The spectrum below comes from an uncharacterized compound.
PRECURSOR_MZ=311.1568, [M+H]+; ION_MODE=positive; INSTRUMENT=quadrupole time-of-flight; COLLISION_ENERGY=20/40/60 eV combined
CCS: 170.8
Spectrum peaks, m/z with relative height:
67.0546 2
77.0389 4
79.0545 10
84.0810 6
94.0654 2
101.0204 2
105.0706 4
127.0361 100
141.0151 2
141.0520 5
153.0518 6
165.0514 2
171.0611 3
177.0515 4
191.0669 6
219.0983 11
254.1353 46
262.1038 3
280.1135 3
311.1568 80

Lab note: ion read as [M+H]+, so M = 311.1568 - 1.0073 = 310.1495 Da.
The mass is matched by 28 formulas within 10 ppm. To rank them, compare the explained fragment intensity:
C11H18N8O3 -2.1 ppm, 99%
C16H20F2N2O2 +0.8 ppm, 97%
C12H16F2N8 +9.4 ppm, 93%
Candidates C16H20F2N2O2 and C11H18N8O3 explain the spectrum equally; C16H20F2N2O2 is correct (+0.8 ppm, RDBE 7).
Fragment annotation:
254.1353 C14H18F2NO+, loss of C2H3NO
219.0983 C14H13F2+, loss of C2H8N2O2
127.0361 C7H5F2+, loss of C9H16N2O2
84.0810 C5H10N+, loss of C11H11F2NO2; tetrahydropyridinium (piperidine type)
79.0545 C6H7+, loss of C10H14F2N2O2
It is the C16H20F2N2O2 compound drawn as CNC(=O)N1C2CCC1CC(O)(Cc1ccc(F)cc1F)C2.
